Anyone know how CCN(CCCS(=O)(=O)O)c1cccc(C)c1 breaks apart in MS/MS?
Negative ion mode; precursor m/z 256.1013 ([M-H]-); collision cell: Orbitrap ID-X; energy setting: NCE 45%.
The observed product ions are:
79.957 999
256.101 105
80.965 101
93.973 83
134.097 45
